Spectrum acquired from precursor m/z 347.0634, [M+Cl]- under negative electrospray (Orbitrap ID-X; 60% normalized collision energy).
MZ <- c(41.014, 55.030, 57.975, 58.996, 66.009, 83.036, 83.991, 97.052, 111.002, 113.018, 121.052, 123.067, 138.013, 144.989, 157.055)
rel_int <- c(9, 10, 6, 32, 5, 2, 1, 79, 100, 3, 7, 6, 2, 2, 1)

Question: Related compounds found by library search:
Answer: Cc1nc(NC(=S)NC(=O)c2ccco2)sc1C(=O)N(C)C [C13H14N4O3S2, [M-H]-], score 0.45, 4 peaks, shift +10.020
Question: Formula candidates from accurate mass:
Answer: C10H16N8S2 (+0.2 ppm), C22H13FO (-3.3 ppm), C14H20ClF3S (+4.4 ppm), C11H18F2N2O4S (-4.9 ppm); 28 CHNOPSFCl formulas within 5 ppm
Question: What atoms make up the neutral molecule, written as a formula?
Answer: C10H16N8S2
Question: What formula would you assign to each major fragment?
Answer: 123.067 C5H7N4-, 113.018 C4H5N2S-, 111.002 C4H3N2S-, 97.052 C3H5N4-, 66.009 C2N3-, 58.996 C2H3S-, 55.030 C2H3N2-, 41.014 CHN2-
Question: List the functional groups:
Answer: nitrile; guanidine; thioether; thiazole
Question: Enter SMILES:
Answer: CN=C(NC#N)NCCSCc1csc(N=C(N)N)n1
Question: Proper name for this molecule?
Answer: Tiotidine
